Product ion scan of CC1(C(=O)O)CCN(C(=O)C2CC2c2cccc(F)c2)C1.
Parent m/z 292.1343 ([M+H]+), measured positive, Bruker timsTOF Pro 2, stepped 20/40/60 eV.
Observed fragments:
	163.056:999
	145.045:956
	130.087:684
	135.061:609
	292.135:595
	115.055:493
	109.045:328
	84.081:310
	133.045:281
	125.039:193
	112.076:139
